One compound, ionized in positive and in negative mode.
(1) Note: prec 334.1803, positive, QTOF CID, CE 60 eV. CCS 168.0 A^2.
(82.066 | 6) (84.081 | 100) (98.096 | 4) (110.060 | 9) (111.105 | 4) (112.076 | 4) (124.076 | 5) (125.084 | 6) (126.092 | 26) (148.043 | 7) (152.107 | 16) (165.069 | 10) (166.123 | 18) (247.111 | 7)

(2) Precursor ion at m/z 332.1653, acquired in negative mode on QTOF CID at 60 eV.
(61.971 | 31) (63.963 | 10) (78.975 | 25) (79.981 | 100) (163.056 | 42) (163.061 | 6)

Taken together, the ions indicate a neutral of 333.1730 from 334.1803 as [M+H]+, 333.1726 from 332.1653 as [M-H]-.
1. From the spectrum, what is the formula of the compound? C14H27N3O4S
2. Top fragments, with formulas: from the [M+H]+ precursor, 166.123 C10H16NO+, 165.069 C5H13N2O2S+, 152.107 C9H14NO+, 126.092 C7H12NO+, 84.081 C5H10N+
3. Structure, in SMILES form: NS(=O)(=O)C1CCCN(C(=O)CCCCN2CCOCC2)C1
4. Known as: 1-[5-(morpholin-4-yl)pentanoyl]piperidine-3-sulfonamide
